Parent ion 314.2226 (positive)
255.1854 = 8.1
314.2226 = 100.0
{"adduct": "[M+H]+", "candidate_formulas": "C19H27N3O (-0.3 ppm), C9H25F2N9O (+1.0 ppm), C11H29ClFN7 (-1.2 ppm), C14H27F4N3 (+3.9 ppm), C12H24FN9 (+4.6 ppm); 6 CHNOPSFCl formulas within 5 ppm", "formula": "C19H27N3O", "precursor_ion": "C19H28N3O+", "fragments": "255.1854 C17H23N2+", "smiles": "CC(=O)NCCc1nc2ccccc2n1CCC1CCCCC1", "instrument": "Orbitrap ID-X", "collision_energy": "NCE 20"}
